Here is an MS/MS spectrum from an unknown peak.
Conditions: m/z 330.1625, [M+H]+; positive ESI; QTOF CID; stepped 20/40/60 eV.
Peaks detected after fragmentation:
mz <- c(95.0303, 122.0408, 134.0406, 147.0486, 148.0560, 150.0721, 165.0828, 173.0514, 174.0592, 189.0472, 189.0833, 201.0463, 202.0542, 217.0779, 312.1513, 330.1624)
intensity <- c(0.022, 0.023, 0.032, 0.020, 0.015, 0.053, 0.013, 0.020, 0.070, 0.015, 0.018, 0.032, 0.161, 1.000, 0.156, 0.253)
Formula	C18H20FN3O2
Smiles	CCc1c(C(=O)N2CC(O)C3(CC3)C2)cnn1-c1ccc(F)cc1
